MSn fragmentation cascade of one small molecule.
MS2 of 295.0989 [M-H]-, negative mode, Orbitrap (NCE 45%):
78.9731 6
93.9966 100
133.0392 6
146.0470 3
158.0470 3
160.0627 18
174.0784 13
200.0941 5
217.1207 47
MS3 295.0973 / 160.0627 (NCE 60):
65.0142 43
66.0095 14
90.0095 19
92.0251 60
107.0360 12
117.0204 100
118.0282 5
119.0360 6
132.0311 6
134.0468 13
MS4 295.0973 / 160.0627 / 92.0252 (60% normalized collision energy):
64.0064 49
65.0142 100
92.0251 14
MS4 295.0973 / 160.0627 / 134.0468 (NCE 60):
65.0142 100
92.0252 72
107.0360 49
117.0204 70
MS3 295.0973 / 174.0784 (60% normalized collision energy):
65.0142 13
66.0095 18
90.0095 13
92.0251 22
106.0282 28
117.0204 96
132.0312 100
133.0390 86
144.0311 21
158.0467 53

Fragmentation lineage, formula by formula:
C11H15N6O2S-, minus C4H9NO2S gives C7H6N5-, minus C2H2 gives C5H4N5-
C11H15N6O2S-, minus C3H7NO2S gives C8H8N5-
formula: C11H16N6O2S
smiles: CC1CN(c2ncnc3nc[nH]c23)CCN1S(C)(=O)=O
name: 6-[(3S)-4-methanesulfonyl-3-methylpiperazin-1-yl]-7H-purine
